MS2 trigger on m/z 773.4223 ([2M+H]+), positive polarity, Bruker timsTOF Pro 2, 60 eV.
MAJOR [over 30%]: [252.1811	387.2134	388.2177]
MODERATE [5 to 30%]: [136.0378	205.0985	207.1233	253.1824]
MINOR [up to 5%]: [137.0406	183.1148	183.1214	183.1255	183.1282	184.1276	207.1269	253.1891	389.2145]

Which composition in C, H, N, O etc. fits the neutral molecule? C19H26N6O3
Write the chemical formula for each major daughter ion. 387.2134 C19H27N6O3+, 205.0985 C11H13N2O2+, 183.1255 C8H15N4O+
Note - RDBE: 10
Q: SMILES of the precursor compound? Cc1ccnc(O)c1C(=O)N1CCC(N(C)Cc2cc(=O)[nH]c(N(C)C)n2)C1
